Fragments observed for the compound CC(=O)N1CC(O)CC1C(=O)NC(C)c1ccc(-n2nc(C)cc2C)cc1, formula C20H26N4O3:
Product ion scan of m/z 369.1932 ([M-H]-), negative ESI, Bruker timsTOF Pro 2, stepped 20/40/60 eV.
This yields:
abundant (> 30 %): 327.1819 [C18H23N4O2-] 369.1908
less abundant (5–30 %): 171.0938 [C11H11N2-] 309.1719 [C18H21N4O-] 328.1909 [C18H24N4O2-]
low abundance (≤ 5 %): 309.1636
Ion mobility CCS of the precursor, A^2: 220.8
